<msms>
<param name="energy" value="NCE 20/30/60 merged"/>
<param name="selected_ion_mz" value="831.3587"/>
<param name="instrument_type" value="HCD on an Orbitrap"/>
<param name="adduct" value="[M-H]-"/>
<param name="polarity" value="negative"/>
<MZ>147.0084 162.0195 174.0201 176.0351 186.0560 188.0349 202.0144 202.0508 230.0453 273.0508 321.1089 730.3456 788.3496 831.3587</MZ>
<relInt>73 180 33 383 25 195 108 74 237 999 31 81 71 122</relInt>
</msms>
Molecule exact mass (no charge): 832.3657. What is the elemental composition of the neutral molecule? C43H48N10O8. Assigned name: BSJ-03-204. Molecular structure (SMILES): CC(=O)c1c(C)c2cnc(Nc3ccc(N4CCN(CCCCNC(=O)COc5cccc6c5C(=O)N(C5CCC(=O)NC5=O)C6=O)CC4)cn3)nc2n(C2CCCC2)c1=O.
